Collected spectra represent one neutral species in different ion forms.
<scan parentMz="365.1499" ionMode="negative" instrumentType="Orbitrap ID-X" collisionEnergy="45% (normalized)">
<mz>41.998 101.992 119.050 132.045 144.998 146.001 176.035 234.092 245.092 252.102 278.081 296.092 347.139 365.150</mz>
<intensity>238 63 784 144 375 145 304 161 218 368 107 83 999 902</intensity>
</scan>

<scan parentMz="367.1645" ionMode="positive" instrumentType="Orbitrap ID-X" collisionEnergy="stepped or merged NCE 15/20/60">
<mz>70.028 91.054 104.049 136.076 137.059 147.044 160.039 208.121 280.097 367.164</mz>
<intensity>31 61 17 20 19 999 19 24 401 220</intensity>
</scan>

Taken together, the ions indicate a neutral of 366.1572 from 365.1499 as [M-H]-; 366.1572 from 367.1645 as [M+H]+.
- Neutral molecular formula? C21H22N2O4
- Fragmentation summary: from the [M-H]- precursor, 347.139 C21H19N2O3-, 252.102 C16H14NO2-, 245.092 C13H13N2O3-, 119.050 C8H7O-, 41.998 CNO-
- Structure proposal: Cc1c(NC(=O)c2ccc3c(c2)CCO3)cccc1C(=O)N1CCOCC1
